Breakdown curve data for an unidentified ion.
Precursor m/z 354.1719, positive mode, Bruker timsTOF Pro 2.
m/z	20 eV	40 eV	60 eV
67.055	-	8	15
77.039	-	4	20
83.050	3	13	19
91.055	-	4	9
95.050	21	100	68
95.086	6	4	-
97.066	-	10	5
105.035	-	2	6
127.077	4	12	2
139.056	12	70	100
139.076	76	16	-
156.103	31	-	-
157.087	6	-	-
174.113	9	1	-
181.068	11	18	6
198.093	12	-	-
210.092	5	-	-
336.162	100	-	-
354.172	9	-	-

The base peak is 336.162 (C18H23FNO4+) when the collision energy is low and 139.056 (C8H8FO+) when it is high.
Q: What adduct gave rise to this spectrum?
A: [M+H]+
Q: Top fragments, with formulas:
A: 336.162 C18H23FNO4+; 198.093 C10H13FNO2+; 181.068 C10H10FO2+; 156.103 C8H14NO2+; 139.056 C8H8FO+; 127.077 C7H11O2+; 83.050 C5H7O+; 77.039 C6H5+
Q: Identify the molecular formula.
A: C18H24FNO5
Q: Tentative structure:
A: COc1ccc(CCC(=O)NCC(C(=O)O)C2CCOCC2)cc1F
